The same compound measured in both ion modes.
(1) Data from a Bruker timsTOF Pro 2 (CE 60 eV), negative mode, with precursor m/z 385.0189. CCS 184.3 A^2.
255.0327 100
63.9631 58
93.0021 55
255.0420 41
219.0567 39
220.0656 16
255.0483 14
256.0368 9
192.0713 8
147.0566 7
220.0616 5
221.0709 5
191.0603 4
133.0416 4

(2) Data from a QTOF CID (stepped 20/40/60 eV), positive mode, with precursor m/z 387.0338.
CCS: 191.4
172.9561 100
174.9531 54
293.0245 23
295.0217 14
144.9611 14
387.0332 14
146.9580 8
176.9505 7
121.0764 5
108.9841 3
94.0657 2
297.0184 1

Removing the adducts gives 386.0262 from 385.0189 as [M-H]-, 386.0265 from 387.0338 as [M+H]+.
Neutral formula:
C16H16Cl2N2O3S
Can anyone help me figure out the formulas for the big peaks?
from the [M+H]+ precursor, 293.0245 C14H11Cl2N2O+; 172.9561 C7H3Cl2O+; 144.9611 C6H3Cl2+; 121.0764 C7H9N2+; 108.9841 C6H2Cl+
Which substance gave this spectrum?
2,6-dichloro-N-(4-ethanesulfonamido-3-methylphenyl)benzamide
Canonical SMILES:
Cc1cc(NC(=O)c2c(Cl)cccc2Cl)ccc1NS(=O)(=O)CC
